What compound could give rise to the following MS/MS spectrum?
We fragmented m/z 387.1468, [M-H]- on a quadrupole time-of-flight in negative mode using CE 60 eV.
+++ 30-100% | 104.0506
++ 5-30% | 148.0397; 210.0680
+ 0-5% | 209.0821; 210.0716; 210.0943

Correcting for [M-H]-, the parent compound comes out at 387.1468 + 1.0073 = 388.1541 Da.
Note: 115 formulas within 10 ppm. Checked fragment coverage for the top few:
C15H20N10OS -0.4 ppm, 100%
C22H20N4O3 +1.4 ppm, 98%
C19H21FN4O4 -1.6 ppm, 100%
C12H18F2N10O3 +2.4 ppm, 100%
Candidate C22H20N4O3 preferred (+1.4 ppm, RDBE 15); candidates such as C15H20N10OS achieve the same coverage only with more heteroatom kinds.
Interpretation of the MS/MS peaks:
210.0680 C12H8N3O-, loss of C10H11NO2
148.0397 C8H6NO2-, loss of C14H13N3O
104.0506 C7H6N-, loss of C15H13N3O3
Which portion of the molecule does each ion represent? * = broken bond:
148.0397 *c1cccc2c1oc(=O)n2C
So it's Cn1c(=O)oc2c(C(=O)Nc3cc(C4CCC4)nn3-c3ccccc3)cccc21, which fits C22H20N4O3.
